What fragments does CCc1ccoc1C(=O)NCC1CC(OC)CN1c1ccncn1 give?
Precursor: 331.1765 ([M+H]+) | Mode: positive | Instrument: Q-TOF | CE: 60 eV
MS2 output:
# over 30%
120.0563 [C6H6N3+] 123.0448 [C7H7O2+] 160.0873 [C9H10N3+]
# 5 to 30%
77.0393 [C6H5+] 80.0373 [C4H4N2+] 80.0499 [C5H6N+] 82.0658 [C5H8N+] 95.0494 [C6H7O+] 108.0562 [C5H6N3+] 110.0482 132.0563 [C7H6N3+] 133.0763 [C8H9N2+] 134.0722 [C7H8N3+] 136.0512 [C6H6N3O+] 137.0589 [C8H9O2+] 146.0717 [C8H8N3+]
Collision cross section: 181.1
